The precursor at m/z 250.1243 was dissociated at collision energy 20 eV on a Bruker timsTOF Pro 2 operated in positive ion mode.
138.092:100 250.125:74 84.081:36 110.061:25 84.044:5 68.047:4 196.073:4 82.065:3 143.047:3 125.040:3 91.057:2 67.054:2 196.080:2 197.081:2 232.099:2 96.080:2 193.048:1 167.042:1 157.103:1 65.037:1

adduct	[M+H-NH3]+
formula	C14H19FN2O2
groups	amide; primary amine; benzene ring; piperidine; aryl fluoride
smiles	NC1CCN(C(=O)CCOc2ccccc2F)CC1
